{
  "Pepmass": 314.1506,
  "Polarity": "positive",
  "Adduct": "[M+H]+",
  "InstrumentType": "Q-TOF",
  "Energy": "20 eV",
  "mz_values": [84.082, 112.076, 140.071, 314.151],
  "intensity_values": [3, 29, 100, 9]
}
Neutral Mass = 313.1426
Candidate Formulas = C14H20FN3O4 (-1.5 ppm), C17H19N3O3 (+2.2 ppm), C14H26ClF2NS (-3.0 ppm), C8H24N7O2PS (-5.3 ppm); 35 CHNOPSFCl formulas within 10 ppm
Formula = C17H19N3O3
Name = N-[(2-oxo-1,2-dihydroquinolin-4-yl)methyl]-2-(2-oxopiperidin-1-yl)acetamide
Smiles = [nH]1c(=O)cc(CNC(=O)CN2CCCCC2=O)c2ccccc12
